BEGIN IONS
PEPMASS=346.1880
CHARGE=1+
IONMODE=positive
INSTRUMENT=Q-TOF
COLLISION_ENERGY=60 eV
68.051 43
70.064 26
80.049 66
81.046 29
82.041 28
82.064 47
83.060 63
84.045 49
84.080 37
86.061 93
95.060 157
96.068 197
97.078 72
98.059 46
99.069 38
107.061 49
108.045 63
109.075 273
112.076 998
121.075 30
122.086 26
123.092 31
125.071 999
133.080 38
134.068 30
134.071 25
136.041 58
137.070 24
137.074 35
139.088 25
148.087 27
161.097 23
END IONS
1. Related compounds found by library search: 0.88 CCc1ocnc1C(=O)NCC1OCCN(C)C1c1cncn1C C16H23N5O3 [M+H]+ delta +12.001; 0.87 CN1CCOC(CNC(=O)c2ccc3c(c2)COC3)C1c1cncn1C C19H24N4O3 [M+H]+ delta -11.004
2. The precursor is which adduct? [M+H]+
3. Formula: C17H23N5O3
4. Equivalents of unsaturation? 9
5. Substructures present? amide, tertiary amine, morpholine, pyrazole
6. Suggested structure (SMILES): CN1CCOC(CNC(=O)c2conc2C2CC2)C1c1ccnn1C
